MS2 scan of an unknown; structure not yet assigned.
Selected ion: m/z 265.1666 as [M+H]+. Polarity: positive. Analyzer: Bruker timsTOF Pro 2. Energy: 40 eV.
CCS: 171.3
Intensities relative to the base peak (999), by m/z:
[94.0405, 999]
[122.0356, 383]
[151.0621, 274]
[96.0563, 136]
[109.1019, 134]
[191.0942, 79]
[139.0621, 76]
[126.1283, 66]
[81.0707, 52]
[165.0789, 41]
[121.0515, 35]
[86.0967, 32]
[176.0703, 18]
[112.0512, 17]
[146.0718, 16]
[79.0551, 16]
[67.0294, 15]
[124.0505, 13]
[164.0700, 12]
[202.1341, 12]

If [M+H]+ is correct, the neutral compound is 265.1666 - 1.0073 = 264.1593 Da.
Against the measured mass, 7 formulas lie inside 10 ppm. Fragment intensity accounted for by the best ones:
C10H21FN4O3 -1.7 ppm, 56%
C13H20N4O2 +2.6 ppm, 100%
C11H25N2O3P -3.6 ppm, 97%
C12H25ClN2O2 -4.3 ppm, 83%
C8H21ClN8 +5.9 ppm, 49%
Most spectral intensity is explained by C13H20N4O2; it sits at +2.6 ppm with RDBE 6.
What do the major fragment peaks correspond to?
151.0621 C6H7N4O+, loss of C7H14O
122.0356 C5H4N3O+, loss of C8H17NO
109.1019 C8H13+, loss of C5H8N4O2
96.0563 C4H6N3+, loss of C9H15NO2
94.0405 C4H4N3+, loss of C9H17NO2
Substructure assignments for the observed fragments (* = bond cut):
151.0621 *C(*)NC(=O)c1nccnc1N
122.0356 *C(=O)c1nccnc1N
96.0563 *c1nccnc1N
94.0405 *c1nccnc1N
So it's CC1(C)CC(NC(=O)c2nccnc2N)C(C)(C)O1, which fits C13H20N4O2.
